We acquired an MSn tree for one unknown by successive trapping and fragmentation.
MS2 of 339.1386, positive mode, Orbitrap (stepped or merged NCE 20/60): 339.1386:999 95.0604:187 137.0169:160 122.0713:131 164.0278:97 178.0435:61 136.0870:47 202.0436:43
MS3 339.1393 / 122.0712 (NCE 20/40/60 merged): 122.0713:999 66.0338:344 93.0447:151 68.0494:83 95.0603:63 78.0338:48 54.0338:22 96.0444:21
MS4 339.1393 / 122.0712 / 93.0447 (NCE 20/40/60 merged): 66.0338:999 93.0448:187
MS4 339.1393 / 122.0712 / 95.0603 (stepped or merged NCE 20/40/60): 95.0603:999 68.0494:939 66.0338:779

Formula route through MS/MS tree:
C17H19N6S+, minus C11H11N3S gives C6H8N3+, minus CH3N gives C5H5N2+
C17H19N6S+, minus C11H11N3S gives C6H8N3+, minus CHN gives C5H7N2+
Adduct	[M+H]+
Formula	C17H18N6S
Smiles	Cc1cncnc1N1CC2CN(c3nc4cnccc4s3)CC2C1
